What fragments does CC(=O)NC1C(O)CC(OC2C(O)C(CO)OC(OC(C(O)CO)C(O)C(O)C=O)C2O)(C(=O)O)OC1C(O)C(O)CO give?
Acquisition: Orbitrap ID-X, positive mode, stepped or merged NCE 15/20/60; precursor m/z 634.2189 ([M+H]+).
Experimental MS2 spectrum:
tall [above 30% of base peak]: 274.0923 [C11H16NO7+] 292.1029 [C11H18NO8+] 121.0279. medium [5-30%]: 163.0600 [C6H11O5+] 325.1126 [C12H21O10+] 151.0385 85.0281 [C4H5O2+] 197.0440 [C9H9O5+] 60.0440 [C2H6NO+] 145.0494 [C6H9O4+] 167.0337 [C8H7O4+]. short [below 5%]: 150.0545 [C8H8NO2+] 61.0280 [C2H5O2+] 91.0386 [C3H7O3+] 256.0820 [C11H14NO6+] 196.0602 [C9H10NO4+].
